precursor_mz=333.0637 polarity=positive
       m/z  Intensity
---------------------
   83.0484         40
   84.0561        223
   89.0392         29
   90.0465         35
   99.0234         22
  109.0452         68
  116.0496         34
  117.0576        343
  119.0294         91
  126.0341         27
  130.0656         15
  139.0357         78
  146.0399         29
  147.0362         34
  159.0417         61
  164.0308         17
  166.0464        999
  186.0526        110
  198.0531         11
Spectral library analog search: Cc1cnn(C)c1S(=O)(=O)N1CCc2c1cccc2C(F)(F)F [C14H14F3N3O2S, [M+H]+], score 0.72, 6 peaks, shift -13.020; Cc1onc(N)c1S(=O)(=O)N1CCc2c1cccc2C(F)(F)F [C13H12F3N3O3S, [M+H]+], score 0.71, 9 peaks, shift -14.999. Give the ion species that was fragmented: [M+H]+. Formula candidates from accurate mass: C12H11F3N4O2S (+2.8 ppm), C14H18ClFN2S2 (-5.9 ppm), C15H8N8S (-8.6 ppm); 98 CHNOPSFCl formulas within 10 ppm. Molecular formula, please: C12H11F3N4O2S. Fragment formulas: 186.0526 C9H7F3N+, 166.0464 C9H6F2N+, 159.0417 C8H6F3+, 139.0357 C8H5F2+, 119.0294 C8H4F+, 116.0496 C8H6N+, 84.0561 C3H6N3+. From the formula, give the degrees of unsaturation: 8. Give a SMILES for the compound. Cn1nncc1S(=O)(=O)N1CCc2c1cccc2C(F)(F)F. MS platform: Bruker timsTOF Pro 2. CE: 60 eV. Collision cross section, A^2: 167.0.
